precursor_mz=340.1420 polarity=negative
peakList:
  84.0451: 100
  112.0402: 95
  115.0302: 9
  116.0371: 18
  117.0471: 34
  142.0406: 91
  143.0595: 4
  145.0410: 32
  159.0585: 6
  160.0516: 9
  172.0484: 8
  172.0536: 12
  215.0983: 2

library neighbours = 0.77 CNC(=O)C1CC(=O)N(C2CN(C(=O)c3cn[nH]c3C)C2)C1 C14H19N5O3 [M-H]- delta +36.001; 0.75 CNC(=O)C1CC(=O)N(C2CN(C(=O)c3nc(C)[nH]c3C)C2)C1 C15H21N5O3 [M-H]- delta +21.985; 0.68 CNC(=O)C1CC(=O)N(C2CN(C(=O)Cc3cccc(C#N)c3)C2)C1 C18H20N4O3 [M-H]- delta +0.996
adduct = [M-H]-
candidate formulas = C17H19N5O3 (+1.4 ppm), C14H20FN5O4 (-1.9 ppm), C15H21F2N5S (+2.1 ppm), C14H29Cl2N3S (+9.8 ppm); 45 CHNOPSFCl formulas within 10 ppm
formula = C17H19N5O3
fragments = 172.0536 C9H6N3O-, 160.0516 C8H6N3O-, 145.0410 C8H5N2O-, 142.0406 C8H4N3-, 117.0471 C7H5N2-, 115.0302 C7H3N2-, 112.0402 C5H6NO2-, 84.0451 C4H6NO-
smiles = C1(C(=O)NC)CC(=O)N(C2CN(C(=O)c3c[nH]c4cccnc34)C2)C1
instrument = Bruker timsTOF Pro 2
collision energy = 60 eV
ccs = 177.0
